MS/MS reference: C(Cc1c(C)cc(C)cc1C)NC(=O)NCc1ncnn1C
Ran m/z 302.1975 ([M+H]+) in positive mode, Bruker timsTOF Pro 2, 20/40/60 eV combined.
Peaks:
84.056:44 "C3H6N3+"
91.055:2 "C7H7+"
96.056:54 "C4H6N3+"
113.083:100 "C4H9N4+"
117.071:3 "C9H9+"
119.086:4 "C9H11+"
139.062:21 "C5H7N4O+"
145.102:2 "C11H13+"
147.118:25 "C11H15+"
164.144:3 "C11H18N+"
302.198:3 "C16H24N5O+"
